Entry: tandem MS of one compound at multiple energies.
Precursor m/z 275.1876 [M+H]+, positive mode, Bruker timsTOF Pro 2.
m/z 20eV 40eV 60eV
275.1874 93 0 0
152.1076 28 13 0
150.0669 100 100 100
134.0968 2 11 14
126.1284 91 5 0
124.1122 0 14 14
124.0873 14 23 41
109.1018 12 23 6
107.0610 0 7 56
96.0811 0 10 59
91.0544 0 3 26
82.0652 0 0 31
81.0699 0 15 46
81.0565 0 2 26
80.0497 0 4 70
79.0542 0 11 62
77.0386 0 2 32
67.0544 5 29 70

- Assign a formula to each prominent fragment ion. 152.1076 C9H14NO+, 150.0669 C7H8N3O+, 134.0968 C9H12N+, 126.1284 C8H16N+, 124.1122 C8H14N+, 124.0873 C6H10N3+, 109.1018 C8H13+, 107.0610 C6H7N2+
- Which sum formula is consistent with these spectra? C15H22N4O
- What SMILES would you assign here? Cc1cc(NC(=O)N2CCCC2C2CCC2)nnc1C
- Common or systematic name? 2-cyclobutyl-N-(5,6-dimethylpyridazin-3-yl)pyrrolidine-1-carboxamide
